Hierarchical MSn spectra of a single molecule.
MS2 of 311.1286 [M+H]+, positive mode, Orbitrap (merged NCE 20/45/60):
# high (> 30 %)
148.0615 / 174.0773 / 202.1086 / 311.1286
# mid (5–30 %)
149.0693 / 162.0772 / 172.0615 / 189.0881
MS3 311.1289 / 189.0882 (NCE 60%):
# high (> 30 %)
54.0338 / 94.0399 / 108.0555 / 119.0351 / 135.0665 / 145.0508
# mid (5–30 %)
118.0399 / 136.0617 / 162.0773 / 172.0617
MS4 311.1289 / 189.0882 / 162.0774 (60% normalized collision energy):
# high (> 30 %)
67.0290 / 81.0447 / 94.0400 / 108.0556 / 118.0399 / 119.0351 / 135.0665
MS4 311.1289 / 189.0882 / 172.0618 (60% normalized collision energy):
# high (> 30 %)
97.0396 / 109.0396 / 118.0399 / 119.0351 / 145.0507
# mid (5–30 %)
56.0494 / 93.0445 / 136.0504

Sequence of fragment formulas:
C12H19N6O2S+, minus C4H10O2S gives C8H9N6+, minus CHN gives C7H8N5+
C12H19N6O2S+, minus C4H10O2S gives C8H9N6+, minus H3N gives C8H6N5+
FORMULA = C12H18N6O2S
SMILES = C1CC(NS(=O)(=O)CC)CCN1c1ncnc2nc[nH]c12
